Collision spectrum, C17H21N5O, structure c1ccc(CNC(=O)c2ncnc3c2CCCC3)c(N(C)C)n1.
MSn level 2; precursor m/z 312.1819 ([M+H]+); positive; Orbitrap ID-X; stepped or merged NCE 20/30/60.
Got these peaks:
[135.0914] 100 "C8H11N2+" / [123.0914] 42 "C7H11N2+" / [110.0597] 40 / [312.1818] 24 "C17H22N5O+" / [190.0974] 18 "C10H12N3O+" / [280.1558] 15 "C16H18N5+" / [133.0757] 14 "C8H9N2+" / [92.0492] 11 "C6H6N+" / [65.0383] 4 / [108.0805] 3 / [79.0539] 3 / [91.0538] 3 / [150.0769] 3 / [118.0648] 3 "C8H8N+" / [109.0504] 3 / [94.0648] 3 "C6H8N+"
